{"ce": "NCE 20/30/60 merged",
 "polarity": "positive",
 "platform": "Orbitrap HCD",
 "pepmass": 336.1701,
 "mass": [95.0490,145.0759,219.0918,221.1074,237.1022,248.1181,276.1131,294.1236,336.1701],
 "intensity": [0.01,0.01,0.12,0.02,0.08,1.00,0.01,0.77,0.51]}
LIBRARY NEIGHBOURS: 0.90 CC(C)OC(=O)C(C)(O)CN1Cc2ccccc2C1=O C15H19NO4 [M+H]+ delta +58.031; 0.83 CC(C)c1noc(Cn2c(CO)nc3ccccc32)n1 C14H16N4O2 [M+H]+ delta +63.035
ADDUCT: [M+H]+
FORMULA: C20H21N3O2
PRECURSOR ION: C20H22N3O2+
FRAGMENTS: 294.1236 C17H16N3O2+; 248.1181 C16H14N3+; 219.0918 C15H11N2+
NAME: isopropyl [(6-methyl-4-phenyl-2-quinazolinyl)amino]acetate
SMILES: Cc1ccc2nc(NCC(=O)OC(C)C)nc(-c3ccccc3)c2c1
